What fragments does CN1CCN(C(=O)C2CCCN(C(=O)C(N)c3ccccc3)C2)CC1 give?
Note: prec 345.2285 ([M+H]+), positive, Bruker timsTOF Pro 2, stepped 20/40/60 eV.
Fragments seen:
over 30%	300.2071, 212.1763, 345.2284, 106.0653, 101.1076, 328.2023
5 to 30%	84.0809, 91.0544
CCS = 178.4
